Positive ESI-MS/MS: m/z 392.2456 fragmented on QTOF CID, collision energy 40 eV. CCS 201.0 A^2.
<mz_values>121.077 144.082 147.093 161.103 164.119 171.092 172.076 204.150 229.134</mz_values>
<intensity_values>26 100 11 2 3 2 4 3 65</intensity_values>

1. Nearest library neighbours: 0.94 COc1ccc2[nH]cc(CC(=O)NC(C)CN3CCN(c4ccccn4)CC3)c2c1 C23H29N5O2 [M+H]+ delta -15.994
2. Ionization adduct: [M+H]+
3. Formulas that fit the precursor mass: C11H32F2N9O2P (-0.4 ppm), C19H37NO5S (-2.4 ppm), C23H29N5O (+2.8 ppm), C14H32F3N5O4 (-5.9 ppm), C12H31F2N7O5 (+7.3 ppm); 34 CHNOPSFCl formulas within 10 ppm
4. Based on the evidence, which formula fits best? C23H29N5O
5. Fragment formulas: 229.134 C14H17N2O+, 144.082 C10H10N+, 121.077 C7H9N2+
6. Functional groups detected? amide; tertiary amine; benzene ring; pyridine; indole; piperazine
7. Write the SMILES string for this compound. Cn1cc(CC(=O)NC(C)CN2CCN(c3ccccn3)CC2)c2ccccc21
